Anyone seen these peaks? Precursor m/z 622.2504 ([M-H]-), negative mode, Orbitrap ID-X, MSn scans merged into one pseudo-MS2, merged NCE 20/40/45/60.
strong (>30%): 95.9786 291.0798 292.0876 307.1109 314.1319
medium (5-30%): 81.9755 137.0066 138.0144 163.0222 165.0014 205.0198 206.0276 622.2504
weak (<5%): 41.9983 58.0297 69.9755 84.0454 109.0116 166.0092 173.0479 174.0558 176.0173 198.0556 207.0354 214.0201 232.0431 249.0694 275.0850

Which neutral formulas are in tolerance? C21H42F4N9O2PS2 (0.0 ppm), C24H46Cl2F2N5O5P (-0.8 ppm), C35H37F4N3OS (-2.7 ppm), C32H41N5O4S2 (-3.7 ppm), C26H37N7O11 (+4.1 ppm); 298 CHNOPSFCl formulas within 5 ppm
Predicted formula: C32H41N5O4S2
Signature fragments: 41.9983 = cyanate
Structure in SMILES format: COc1cc(C)c(Sc2cnc(NC(=O)c3ccc(CNC(C)C(C)(C)C)cc3)s2)cc1C(=O)N1CCN(C(C)=O)CC1
